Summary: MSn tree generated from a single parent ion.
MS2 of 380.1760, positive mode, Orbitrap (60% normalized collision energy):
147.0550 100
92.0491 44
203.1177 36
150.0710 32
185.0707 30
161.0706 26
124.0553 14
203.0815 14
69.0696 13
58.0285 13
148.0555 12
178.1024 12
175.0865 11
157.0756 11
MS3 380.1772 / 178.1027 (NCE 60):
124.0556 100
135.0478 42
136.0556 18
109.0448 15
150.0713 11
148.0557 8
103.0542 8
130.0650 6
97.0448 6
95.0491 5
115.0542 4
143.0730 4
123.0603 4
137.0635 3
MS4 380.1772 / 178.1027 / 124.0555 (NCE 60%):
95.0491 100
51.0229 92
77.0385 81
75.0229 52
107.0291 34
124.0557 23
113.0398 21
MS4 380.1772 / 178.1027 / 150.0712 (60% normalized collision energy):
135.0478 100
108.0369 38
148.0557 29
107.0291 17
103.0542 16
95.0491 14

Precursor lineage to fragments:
C22H23FN3O2+, minus C11H10N2O2 gives C11H13FN+, minus C4H6 gives C7H7FN+
C22H23FN3O2+, minus C11H10N2O2 gives C11H13FN+, minus C2H4 gives C9H9FN+
How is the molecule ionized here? [M+H]+
Which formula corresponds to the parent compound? C22H22FN3O2
Propose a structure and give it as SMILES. O=C(CCCc1ccc2[nH]c(=O)[nH]c2c1)N1CC2(CCC2)c2c(F)cccc21
